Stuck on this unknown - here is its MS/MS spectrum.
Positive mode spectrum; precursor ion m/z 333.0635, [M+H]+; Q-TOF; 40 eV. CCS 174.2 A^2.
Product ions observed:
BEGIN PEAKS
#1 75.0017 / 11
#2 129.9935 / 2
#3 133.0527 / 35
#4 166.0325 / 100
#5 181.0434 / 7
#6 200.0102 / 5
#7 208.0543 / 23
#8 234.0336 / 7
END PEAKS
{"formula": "C12H11F3N4O2S", "smiles": "COc1cccc(-c2nsc(NC(=O)NCC(F)(F)F)n2)c1"}
